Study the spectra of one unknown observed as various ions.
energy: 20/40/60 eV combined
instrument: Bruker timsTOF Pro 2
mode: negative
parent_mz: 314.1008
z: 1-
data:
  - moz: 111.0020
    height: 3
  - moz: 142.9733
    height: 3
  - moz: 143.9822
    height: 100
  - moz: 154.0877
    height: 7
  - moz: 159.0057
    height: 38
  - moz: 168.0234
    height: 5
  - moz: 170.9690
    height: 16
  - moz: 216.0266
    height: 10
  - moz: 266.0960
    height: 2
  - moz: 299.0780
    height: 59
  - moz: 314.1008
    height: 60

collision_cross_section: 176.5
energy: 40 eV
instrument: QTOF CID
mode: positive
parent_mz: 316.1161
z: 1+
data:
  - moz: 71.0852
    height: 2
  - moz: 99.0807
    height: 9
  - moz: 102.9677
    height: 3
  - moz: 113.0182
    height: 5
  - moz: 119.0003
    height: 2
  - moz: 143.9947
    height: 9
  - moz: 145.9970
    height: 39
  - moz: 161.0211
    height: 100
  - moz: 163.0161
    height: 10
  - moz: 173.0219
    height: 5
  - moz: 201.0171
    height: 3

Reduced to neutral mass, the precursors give 315.1081 from 314.1008 as [M-H]-, 315.1088 from 316.1161 as [M+H]+.
Give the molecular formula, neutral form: C13H21N3O2S2. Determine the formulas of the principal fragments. from the [M-H]- precursor, 299.0780 C12H17N3O2S2-, 216.0266 C7H10N3OS2-, 170.9690 C5H3N2OS2-, 159.0057 C5H7N2S2-, 143.9822 C4H4N2S2-. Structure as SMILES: CSc1sc(NC(=O)CNC(=O)CC(C)(C)C)nc1C. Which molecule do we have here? 3,3-dimethyl-N-({[4-methyl-5-(methylsulfanyl)-1,3-thiazol-2-yl]carbamoyl}methyl)butanamide.
